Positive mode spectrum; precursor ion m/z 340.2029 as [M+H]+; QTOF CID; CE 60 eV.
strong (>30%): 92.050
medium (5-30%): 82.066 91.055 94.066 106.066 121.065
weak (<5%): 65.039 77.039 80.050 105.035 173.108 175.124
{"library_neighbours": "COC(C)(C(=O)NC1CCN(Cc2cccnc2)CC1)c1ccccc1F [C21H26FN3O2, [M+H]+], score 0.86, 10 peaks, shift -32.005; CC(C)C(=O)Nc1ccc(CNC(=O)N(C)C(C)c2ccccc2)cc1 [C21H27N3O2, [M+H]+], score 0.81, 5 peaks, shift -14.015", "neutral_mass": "339.1947", "formula": "C20H25N3O2", "precursor_ion": "C20H26N3O2+", "groups": "amide; methoxy; tertiary amine; benzene ring; pyridine; piperidine", "smiles": "COC(C(=O)NC1CCN(Cc2cccnc2)CC1)c1ccccc1", "name": "(2R)-2-methoxy-2-phenyl-N-{1-[(pyridin-3-yl)methyl]piperidin-4-yl}acetamide"}
